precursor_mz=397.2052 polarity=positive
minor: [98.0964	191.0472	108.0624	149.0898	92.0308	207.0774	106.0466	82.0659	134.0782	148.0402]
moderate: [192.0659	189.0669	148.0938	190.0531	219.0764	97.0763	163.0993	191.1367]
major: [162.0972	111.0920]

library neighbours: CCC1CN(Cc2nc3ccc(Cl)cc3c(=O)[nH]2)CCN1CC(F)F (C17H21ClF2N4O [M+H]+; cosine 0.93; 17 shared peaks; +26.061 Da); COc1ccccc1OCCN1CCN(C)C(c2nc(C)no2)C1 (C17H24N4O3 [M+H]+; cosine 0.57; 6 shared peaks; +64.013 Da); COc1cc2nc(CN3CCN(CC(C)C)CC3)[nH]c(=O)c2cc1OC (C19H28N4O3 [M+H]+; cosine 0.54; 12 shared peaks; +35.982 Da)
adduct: [M+H]+
formula: C19H26F2N4O3
fragments: 162.0972 C7H12F2N2+, 148.0938 C7H12F2N+, 111.0920 C6H11N2+
smiles: CCC1CN(Cc2nc3cc(OC)c(OC)cc3c(=O)[nH]2)CCN1CC(F)F
name: 2-{[4-(2,2-difluoroethyl)-3-ethylpiperazin-1-yl]methyl}-6,7-dimethoxy-3,4-dihydroquinazolin-4-one
instrument: Bruker timsTOF Pro 2
collision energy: 60 eV
ccs: 196.3
